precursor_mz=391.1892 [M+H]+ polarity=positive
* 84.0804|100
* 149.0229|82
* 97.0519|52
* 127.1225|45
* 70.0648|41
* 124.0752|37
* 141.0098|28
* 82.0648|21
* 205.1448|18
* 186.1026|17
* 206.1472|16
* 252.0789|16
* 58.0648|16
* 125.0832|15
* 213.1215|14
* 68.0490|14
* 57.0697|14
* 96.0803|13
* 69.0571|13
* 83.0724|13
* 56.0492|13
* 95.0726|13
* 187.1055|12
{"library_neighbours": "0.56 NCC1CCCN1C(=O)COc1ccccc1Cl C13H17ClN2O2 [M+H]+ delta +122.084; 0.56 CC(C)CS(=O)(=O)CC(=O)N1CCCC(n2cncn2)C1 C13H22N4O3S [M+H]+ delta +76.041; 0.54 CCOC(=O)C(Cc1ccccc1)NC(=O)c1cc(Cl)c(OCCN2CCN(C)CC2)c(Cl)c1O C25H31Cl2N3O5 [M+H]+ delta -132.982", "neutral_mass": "390.1823", "candidate_formulas": "C20H27ClN4O2 (-0.8 ppm), C14H28F2N2O8 (+1.4 ppm), C16H28FN4O4P (-3.3 ppm); 51 CHNOPSFCl formulas within 5 ppm", "formula": "C20H27ClN4O2", "smiles": "Cc1cc(C)n(CCN2CCCN(C(=O)COc3ccc(Cl)cc3)CC2)n1", "instrument": "Orbitrap ID-X", "collision_energy": "60% (normalized)"}
